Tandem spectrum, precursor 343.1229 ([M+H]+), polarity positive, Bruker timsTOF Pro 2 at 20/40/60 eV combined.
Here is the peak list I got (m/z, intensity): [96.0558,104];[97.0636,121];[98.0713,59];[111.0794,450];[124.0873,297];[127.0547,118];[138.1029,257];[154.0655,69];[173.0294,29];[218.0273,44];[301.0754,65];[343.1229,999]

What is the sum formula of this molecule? C17H18N4O2S. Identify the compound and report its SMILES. CCCn1c(C)nnc1CN1c2cccc3cccc(c23)S1(=O)=O.
